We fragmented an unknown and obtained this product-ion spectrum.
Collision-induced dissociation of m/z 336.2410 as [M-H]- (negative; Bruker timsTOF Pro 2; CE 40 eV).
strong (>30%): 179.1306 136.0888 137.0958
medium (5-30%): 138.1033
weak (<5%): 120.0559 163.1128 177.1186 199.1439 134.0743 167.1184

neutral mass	337.2478
fragments	179.1306 C9H15N4-, 138.1033 C7H12N3-, 136.0888 C7H10N3-, 120.0559 C6H6N3-
formula	C17H31N5O2
smiles	CCC(CC)(CNC(=O)N1CCn2c(C(C)C)nnc2C1C)OC
